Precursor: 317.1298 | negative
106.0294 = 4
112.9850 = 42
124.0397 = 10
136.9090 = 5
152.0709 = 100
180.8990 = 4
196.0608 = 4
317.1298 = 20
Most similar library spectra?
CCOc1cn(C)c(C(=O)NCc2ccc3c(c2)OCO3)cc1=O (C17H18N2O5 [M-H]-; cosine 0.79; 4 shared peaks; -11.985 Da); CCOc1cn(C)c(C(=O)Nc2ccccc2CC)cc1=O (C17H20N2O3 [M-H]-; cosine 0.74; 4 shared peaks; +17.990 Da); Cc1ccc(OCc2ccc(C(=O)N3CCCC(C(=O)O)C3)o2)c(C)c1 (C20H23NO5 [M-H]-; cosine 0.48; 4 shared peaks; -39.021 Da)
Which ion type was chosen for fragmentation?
[M-H]-
Composition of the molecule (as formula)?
C17H19FN2O3
Suggested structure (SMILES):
CCOc1cn(C)c(C(=O)NCCc2ccc(F)cc2)cc1=O
Instrument:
Orbitrap ID-X
Which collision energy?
NCE 20%
